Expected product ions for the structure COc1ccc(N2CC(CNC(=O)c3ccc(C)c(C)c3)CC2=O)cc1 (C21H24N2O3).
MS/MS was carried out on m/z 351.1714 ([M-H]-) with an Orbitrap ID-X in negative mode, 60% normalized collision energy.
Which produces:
Peak m/z       Abundance [%]  label
============================================
41.998         100            CNO-
120.045        30
148.076        27
